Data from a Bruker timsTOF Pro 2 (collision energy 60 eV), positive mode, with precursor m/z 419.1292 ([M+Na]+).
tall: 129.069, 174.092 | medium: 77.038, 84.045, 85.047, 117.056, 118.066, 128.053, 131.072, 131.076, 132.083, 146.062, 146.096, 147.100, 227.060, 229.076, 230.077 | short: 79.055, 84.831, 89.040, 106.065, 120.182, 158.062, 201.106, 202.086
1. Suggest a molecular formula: C21H18F2N4O2
2. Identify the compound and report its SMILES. CC(NC(=O)c1ccn(-c2c(F)cccc2F)n1)c1ccc2c(c1)CCC(=O)N2
